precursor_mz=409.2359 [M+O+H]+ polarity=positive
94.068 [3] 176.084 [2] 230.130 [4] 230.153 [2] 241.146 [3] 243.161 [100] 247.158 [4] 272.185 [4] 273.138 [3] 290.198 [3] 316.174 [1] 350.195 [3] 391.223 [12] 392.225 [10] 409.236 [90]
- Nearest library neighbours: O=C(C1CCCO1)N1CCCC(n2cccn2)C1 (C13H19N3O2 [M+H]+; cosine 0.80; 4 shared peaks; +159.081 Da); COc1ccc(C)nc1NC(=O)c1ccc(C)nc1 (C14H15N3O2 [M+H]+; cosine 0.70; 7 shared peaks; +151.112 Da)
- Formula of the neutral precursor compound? C22H28N6O
- Give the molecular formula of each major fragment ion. 391.223 C22H27N6O+; 272.185 C15H22N5+; 243.161 C14H19N4+; 241.146 C14H17N4+; 230.130 C13H16N3O+
- From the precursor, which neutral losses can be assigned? H2O (water) to 391.223
- Suggested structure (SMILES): c1cnc(N2CCCC2)nc1C1CN(C)CC12CN(C(=O)Cc1ccncc1)C2
- Instrument: Bruker timsTOF Pro 2
- Which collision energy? 20 eV
- CCS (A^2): 196.5
